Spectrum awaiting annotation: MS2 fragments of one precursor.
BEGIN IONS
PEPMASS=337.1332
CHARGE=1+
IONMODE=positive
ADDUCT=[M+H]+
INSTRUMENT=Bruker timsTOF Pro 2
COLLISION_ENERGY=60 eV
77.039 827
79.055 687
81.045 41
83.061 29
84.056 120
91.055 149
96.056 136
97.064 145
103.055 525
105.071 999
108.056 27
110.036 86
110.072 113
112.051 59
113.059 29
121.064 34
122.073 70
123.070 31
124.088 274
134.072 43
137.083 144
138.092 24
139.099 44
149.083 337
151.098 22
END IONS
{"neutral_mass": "336.1256", "precursor_ion": "C15H21N4O3S+", "fragments": "149.083 C7H9N4+; 124.088 C6H10N3+; 105.071 C8H9+; 103.055 C8H7+; 77.039 C6H5+", "diagnostic_ions": "77.039 = phenyl", "formula": "C15H20N4O3S", "rdbe": "8", "groups": "sulfonamide; benzene ring", "smiles": "Cc1ccc(C)c(S(=O)(=O)NC2CCOC2c2nc(C)n[nH]2)c1"}
